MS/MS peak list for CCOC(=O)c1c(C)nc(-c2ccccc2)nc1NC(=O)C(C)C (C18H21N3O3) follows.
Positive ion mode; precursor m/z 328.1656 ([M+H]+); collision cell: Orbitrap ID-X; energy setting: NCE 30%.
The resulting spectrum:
258.124 (100) [C14H16N3O2+]  230.092 (24) [C12H12N3O2+]  282.124 (5) [C16H16N3O2+]  212.082 (5) [C12H10N3O+]  43.054 (3) [C3H7+]  71.049 (3) [C4H7O+]  328.166 (3) [C18H22N3O3+]  231.076 (3) [C12H11N2O3+]
